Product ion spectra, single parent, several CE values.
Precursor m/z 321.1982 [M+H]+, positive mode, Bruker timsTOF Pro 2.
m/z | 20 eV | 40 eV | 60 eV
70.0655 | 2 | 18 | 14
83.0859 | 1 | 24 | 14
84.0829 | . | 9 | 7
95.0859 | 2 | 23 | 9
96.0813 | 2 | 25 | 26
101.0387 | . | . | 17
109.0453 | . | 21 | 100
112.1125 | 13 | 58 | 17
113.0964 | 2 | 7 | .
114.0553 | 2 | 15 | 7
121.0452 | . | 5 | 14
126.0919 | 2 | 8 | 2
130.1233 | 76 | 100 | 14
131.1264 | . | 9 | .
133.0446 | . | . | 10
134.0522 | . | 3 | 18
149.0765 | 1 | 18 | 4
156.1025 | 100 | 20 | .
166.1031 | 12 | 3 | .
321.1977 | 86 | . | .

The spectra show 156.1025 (C8H14NO2+) as the strongest signal at low energy, with 109.0453 (C7H6F+) taking its place at high energy.
FRAGMENTS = 166.1031 C10H13FN+, 156.1025 C8H14NO2+, 149.0765 C10H10F+, 134.0522 C9H7F+, 133.0446 C9H6F+, 130.1233 C7H16NO+, 121.0452 C8H6F+, 112.1125 C7H14N+
FORMULA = C18H25FN2O2
SMILES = C1CC(C)(CO)CCN1C(=O)NCC1(c2ccccc2F)CC1
